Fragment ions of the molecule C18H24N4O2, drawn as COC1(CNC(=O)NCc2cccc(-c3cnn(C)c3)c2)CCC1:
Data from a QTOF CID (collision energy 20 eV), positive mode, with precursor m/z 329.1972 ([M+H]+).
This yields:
67.054 6; 84.081 94; 99.081 3; 116.107 72; 171.092 15; 214.098 30; 297.172 100; 329.197 8
Collision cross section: 180.9
